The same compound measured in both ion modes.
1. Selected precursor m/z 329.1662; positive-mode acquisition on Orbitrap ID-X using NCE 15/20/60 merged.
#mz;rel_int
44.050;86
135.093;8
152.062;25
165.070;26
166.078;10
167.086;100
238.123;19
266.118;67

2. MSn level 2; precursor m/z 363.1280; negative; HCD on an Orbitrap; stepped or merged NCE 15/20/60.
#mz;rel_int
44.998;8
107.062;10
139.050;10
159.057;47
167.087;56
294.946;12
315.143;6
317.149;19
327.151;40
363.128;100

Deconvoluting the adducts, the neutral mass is 328.1589 from 329.1662 as [M+H]+; 328.1586 from 363.1280 as [M+Cl]-.
Formula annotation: C19H21FN2O2. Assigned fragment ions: from the [M+Cl]- precursor, 327.151 C19H20FN2O2-; 167.087 C13H11-; 139.050 C6H7N2O2-. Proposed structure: c1ccccc1C(C(=O)NC(C)C(=O)NCCF)c1ccccc1.
